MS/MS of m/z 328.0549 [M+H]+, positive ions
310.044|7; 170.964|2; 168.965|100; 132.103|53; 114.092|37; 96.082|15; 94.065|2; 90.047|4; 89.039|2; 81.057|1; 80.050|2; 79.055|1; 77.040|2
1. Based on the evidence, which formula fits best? C14H18BrNO3
2. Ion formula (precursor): C14H19BrNO3+
3. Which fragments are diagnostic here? 77.040 = phenyl
4. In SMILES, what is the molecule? O=C(Cc1cccc(Br)c1)N1CC(CO)CC1CO
5. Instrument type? Bruker timsTOF Pro 2
6. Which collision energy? 40 eV
7. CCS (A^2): 167.3
